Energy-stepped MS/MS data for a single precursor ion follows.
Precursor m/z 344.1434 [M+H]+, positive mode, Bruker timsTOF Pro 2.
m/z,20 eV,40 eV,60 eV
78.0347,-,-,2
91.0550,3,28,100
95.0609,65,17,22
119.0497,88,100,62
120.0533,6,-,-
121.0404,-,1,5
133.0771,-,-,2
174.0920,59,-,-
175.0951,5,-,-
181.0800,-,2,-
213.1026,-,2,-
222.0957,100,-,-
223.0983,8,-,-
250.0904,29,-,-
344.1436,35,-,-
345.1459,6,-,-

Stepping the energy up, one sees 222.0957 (C12H16NOS+) lose its lead to 91.0550 (C7H7+).
- Which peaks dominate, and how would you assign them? 250.0904 C13H16NO2S+, 222.0957 C12H16NOS+, 174.0920 C11H12NO+, 119.0497 C8H7O+, 95.0609 C5H7N2+, 91.0550 C7H7+
- Assigned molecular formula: C18H21N3O2S
- Can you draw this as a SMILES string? CSCCC(NC(=O)c1cccc(C)c1)C(=O)Nc1cccnc1
